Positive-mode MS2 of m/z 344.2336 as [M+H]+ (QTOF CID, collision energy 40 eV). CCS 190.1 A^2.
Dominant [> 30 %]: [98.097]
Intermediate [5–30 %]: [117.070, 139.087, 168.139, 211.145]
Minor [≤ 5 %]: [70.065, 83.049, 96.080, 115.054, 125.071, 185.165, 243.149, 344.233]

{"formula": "C20H29N3O2", "smiles": "c12ccccc1CC(NC(=O)NC1CCN(CC3CCOC3)CC1)C2"}
